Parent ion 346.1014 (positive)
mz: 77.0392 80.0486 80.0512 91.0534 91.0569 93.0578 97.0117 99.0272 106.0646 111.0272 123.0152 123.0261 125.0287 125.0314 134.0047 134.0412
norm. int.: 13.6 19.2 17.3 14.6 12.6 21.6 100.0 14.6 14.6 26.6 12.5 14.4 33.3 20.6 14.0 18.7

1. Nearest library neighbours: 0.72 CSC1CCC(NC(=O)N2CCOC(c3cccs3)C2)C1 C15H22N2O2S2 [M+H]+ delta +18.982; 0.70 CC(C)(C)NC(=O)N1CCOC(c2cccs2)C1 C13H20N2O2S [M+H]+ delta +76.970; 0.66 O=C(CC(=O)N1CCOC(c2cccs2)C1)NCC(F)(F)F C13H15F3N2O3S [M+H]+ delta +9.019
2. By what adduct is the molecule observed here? [M+H]+
3. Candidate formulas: C17H16FN3O2S (-1.7 ppm), C11H22Cl2FN5S (-4.6 ppm), C12H22ClFNO5P (+9.6 ppm); 84 CHNOPSFCl formulas within 10 ppm
4. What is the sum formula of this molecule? C17H16FN3O2S
5. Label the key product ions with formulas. 134.0412 C8H5FN+, 125.0287 C6H7NS+, 91.0534 C7H7+
6. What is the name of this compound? N-[(5-cyano-2-fluorophenyl)methyl]-2-(thiophen-3-yl)morpholine-4-carboxamide
7. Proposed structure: C(NC(=O)N1CCOC(c2ccsc2)C1)c1cc(C#N)ccc1F
8. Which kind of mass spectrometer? Bruker timsTOF Pro 2
9. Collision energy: 60 eV
10. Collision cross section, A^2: 177.8
